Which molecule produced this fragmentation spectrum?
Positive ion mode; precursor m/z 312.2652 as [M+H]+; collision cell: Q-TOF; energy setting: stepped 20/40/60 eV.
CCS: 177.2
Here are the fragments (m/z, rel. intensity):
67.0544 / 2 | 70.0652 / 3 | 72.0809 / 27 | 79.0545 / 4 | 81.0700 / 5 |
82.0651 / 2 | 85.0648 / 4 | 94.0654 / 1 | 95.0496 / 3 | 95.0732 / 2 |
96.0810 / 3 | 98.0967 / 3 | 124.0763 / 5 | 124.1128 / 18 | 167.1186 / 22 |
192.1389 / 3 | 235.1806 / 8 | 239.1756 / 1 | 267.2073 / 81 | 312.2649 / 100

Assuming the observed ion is [M+H]+, M is 312.2652 - 1.0073 = 311.2579 Da.
A 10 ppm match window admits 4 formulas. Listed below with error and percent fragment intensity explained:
C17H33N3O2 +2.1 ppm, 95%
C10H30FN9O +7.0 ppm, 58%
C12H31F2N7 -9.6 ppm, 15%
C15H32F3N3 +9.9 ppm, 14%
Top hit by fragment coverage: C17H33N3O2 [+2.1 ppm, RDBE 3]
Fragment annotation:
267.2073 C15H27N2O2+, loss of dimethylamine or ethylamine (C2H7N)
235.1806 C14H23N2O+, loss of C3H11NO
167.1186 C9H15N2O+, loss of C8H19NO
124.1128 C8H14N+, loss of C9H20N2O2
124.0763 C7H10NO+, loss of C10H24N2O
81.0700 C6H9+, loss of C11H25N3O2
72.0809 C4H10N+, loss of C13H24N2O2
Observed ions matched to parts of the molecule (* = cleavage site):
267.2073 *CCN1CCC(CNC(=O)CC2(OC)CCC2)CC1
235.1806 *CCN1CCC(CNC(=O)CC2(*)CCC2)CC1
124.1128 *CCN1CCC(C*)CC1
124.0763 *CNC(=O)CC1(*)CCC1
Answer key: N-({1-[2-(dimethylamino)ethyl]piperidin-4-yl}methyl)-2-(1-methoxycyclobutyl)acetamide (C17H33N3O2); SMILES C1CN(CCN(C)C)CCC1CNC(=O)CC1(OC)CCC1
